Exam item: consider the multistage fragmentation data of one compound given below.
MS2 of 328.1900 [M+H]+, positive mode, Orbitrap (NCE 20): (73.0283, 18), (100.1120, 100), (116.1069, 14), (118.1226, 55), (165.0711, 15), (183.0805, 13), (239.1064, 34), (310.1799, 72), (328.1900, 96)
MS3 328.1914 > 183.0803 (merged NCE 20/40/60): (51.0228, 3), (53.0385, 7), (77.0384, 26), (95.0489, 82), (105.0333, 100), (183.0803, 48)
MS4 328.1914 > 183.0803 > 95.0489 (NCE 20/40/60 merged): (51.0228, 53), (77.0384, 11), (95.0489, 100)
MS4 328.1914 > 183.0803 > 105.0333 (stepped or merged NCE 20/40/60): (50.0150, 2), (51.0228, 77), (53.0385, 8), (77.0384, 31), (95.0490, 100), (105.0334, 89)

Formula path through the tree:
C20H26NO3+ -(C7H15NO2)-> C13H11O+ -(C6H6)-> C7H5O+
Molecular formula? C20H25NO3. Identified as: Benactyzine. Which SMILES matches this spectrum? c1ccccc1C(O)(C(=O)OCCN(CC)CC)c1ccccc1.
